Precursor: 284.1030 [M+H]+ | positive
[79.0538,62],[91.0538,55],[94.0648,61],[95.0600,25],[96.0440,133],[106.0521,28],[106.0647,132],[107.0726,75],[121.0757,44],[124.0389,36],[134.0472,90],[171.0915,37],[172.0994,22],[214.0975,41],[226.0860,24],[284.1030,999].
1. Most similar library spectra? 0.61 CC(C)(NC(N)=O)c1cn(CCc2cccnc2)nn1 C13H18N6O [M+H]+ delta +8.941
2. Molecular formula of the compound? C15H13N3O3
3. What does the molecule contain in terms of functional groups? phenol, benzene ring
4. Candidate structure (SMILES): Cc1ccc(-n2c(-c3ccc(O)cc3O)n[nH]c2=O)cc1
5. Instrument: Orbitrap ID-X
6. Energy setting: merged NCE 15/20/60
